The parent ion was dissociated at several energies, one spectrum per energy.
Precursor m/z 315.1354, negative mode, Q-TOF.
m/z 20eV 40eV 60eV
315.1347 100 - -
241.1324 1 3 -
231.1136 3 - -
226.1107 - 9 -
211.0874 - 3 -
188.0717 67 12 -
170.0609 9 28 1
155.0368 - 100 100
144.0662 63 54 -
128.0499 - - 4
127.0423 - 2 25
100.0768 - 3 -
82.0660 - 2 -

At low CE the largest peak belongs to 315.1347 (C17H19N2O4-); by high CE, 155.0368 (C7H7O4-) is largest.
{"adduct": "[M-H]-", "fragments": "170.0609 C11H8NO-, 155.0368 C7H7O4-, 144.0662 C6H10NO3-, 127.0423 C9H5N-", "formula": "C17H20N2O4", "name": "2-{4-[2-(1-methyl-1H-indol-3-yl)acetyl]morpholin-2-yl}acetic acid", "smiles": "Cn1cc(CC(=O)N2CCOC(CC(=O)O)C2)c2ccccc21"}
